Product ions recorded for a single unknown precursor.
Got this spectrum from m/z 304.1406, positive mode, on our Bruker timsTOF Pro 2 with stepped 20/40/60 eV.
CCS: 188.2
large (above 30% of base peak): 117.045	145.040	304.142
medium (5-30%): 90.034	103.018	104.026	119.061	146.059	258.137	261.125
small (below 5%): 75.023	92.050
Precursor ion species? [M+H]+
Assigned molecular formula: C14H17N5O3
Equivalents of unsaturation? 9
Groups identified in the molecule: carboxylic acid, amide, benzene ring
Predicted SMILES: CC(C)CC(NC(=O)c1ccc(-n2cnnn2)cc1)C(=O)O
